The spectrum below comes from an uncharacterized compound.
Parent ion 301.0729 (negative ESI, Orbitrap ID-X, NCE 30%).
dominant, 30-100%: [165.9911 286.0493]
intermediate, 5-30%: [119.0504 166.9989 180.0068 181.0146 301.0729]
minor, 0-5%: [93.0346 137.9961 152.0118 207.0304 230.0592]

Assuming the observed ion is [M-H]-, M is 301.0729 + 1.0073 = 302.0802 Da.
The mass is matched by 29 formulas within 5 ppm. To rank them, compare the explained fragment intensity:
C16H14O6 +3.8 ppm, 100%
C14H16F2O3S +4.5 ppm, 100%
C13H15FO7 0.0 ppm, 99%
C11H17F3O4S +0.7 ppm, 91%
Tied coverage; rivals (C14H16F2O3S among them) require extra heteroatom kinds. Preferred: C16H14O6, +3.8 ppm, RDBE 10.
The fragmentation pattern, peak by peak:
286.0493 C15H10O6-, loss of a methyl radical (CH3)
181.0146 C8H5O5-, loss of C8H8O
180.0068 C8H4O5-, loss of C8H9O
166.9989 C7H3O5-, loss of C9H10O
165.9911 C7H2O5-, loss of C9H11O
119.0504 C8H7O-, loss of C8H6O5
93.0346 C6H5O-, loss of C10H8O5
Which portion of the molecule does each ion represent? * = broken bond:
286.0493 *Oc1c(O)cc2c(c1O)C(=O)CC(c1ccc(O)cc1)O2
181.0146 *Oc1cc(O)c(OC)c(O)c1C(*)=O
180.0068 *Oc1cc(O)c(OC)c(O)c1C(*)=O
119.0504 *CC(*)c1ccc(O)cc1
Final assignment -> 6-Methoxynaringenin, C16H14O6, COc1c(O)cc2c(c1O)C(=O)CC(c1ccc(O)cc1)O2
Is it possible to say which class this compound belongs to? Phenylpropanoids and polyketides > Flavonoids
